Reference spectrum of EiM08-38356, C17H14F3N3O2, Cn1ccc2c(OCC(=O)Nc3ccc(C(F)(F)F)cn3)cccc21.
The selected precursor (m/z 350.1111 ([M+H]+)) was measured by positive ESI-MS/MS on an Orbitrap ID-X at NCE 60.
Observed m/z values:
Peak;Mass;Abundance
1;132.0805;40
2;146.0598;18
3;148.0755;18
4;160.0755;37
5;162.0397;27
6;163.0476;25
7;175.0477;100
8;203.0428;62
